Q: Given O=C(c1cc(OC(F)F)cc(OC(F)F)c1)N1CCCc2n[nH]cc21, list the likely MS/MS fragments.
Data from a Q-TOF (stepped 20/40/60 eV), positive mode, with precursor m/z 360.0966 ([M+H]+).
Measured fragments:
360.097, 100
340.092, 6
292.090, 23
237.018, 68
209.023, 6
187.021, 3
170.018, 3
161.021, 4
158.018, 3
142.023, 5
133.026, 5
113.020, 18
